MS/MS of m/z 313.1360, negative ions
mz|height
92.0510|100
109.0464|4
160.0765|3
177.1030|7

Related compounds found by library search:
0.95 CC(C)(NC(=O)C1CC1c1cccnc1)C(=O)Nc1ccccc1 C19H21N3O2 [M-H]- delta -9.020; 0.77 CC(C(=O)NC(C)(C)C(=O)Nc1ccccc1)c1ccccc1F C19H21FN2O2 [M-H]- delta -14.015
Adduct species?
[M-H]-
Molecular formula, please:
C18H19FN2O2
Notes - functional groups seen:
amide, benzene ring, aryl fluoride
Identify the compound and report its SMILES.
CC(C)(NC(=O)Cc1ccccc1F)C(=O)Nc1ccccc1
Which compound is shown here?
2-[2-(2-fluorophenyl)acetamido]-2-methyl-N-phenylpropanamide
Instrument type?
Bruker timsTOF Pro 2
CE:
60 eV
CCS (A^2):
178.2
